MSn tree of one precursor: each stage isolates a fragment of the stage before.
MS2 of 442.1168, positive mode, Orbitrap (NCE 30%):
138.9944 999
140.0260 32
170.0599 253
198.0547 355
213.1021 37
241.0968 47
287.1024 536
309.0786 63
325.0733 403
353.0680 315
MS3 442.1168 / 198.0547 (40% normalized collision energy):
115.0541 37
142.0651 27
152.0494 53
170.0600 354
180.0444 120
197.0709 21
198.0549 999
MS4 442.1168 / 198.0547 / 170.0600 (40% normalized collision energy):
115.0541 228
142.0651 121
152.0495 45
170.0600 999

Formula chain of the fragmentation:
C22H21ClN3O5+, minus C10H13ClN2O3 gives C12H8NO2+, minus CO gives C11H8NO+
1. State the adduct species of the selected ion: [M+H]+
2. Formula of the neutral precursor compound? C22H20ClN3O5
3. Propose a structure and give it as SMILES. CC(NC(=O)C(Cc1cc(=O)[nH]c2ccccc12)NC(=O)c1ccc(Cl)cc1)C(=O)O
